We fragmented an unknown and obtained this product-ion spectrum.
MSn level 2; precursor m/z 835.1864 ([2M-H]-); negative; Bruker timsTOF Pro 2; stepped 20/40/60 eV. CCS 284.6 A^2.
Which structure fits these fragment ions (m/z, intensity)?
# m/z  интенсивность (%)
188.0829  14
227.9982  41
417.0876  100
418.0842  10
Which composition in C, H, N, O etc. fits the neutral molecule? C20H20Cl2N4O2. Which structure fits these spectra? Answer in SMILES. c1(C)c(CNC(=O)C2CC2c2ccc(Cl)c(Cl)c2)c(C)nc2c1c(=O)[nH]n2C.
